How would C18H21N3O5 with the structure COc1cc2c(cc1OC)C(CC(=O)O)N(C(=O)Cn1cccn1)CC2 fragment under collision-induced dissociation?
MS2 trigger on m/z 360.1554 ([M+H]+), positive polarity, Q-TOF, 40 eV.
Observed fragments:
160.0883 1.000; 192.1027 0.974; 191.1062 0.828; 81.0455 0.729; 176.0831 0.636; 175.0756 0.319; 189.0986 0.247; 217.0893 0.158; 165.0916 0.156; 145.0653 0.155; 159.0809 0.147; 190.0900 0.139; 300.1355 0.125; 161.0601 0.122; 216.1022 0.105; 188.1074 0.100
Ion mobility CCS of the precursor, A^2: 188.0
